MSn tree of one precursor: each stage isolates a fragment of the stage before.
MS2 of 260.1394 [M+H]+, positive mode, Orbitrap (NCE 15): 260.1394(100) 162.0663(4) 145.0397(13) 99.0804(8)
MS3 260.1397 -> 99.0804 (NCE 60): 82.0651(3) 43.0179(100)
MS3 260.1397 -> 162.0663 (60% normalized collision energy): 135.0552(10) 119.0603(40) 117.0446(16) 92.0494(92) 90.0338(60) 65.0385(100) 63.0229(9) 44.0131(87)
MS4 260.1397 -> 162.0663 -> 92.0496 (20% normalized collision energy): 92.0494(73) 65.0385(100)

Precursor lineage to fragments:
C14H18N3O2+ -(C8H7N3O)-> C6H11O+
C14H18N3O2+ -(C6H10O)-> C8H8N3O+ -(C2H2N2O)-> C6H6N+
Q: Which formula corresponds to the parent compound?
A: C14H17N3O2
Q: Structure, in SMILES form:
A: N(C(=O)c1cccc2[nH]ncc12)C1(C)CCOC1C
